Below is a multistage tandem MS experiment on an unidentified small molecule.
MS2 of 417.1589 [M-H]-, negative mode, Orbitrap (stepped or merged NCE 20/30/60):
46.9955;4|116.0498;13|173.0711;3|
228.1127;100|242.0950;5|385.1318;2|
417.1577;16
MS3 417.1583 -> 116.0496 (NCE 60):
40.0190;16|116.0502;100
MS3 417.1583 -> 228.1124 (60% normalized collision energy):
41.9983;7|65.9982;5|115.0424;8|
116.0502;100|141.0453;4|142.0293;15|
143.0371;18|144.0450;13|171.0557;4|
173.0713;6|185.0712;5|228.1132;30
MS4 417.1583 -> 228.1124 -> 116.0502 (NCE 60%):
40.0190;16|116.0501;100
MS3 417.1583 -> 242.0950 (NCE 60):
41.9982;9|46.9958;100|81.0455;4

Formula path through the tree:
C20H25N4O4S- -(C12H19N3O4S)-> C8H6N-
- Top-ranked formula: C20H26N4O4S
- Propose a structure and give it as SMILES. COC(=O)C(CCSC)NC(=O)N1CCN(C(=O)c2c[nH]c3ccccc23)CC1
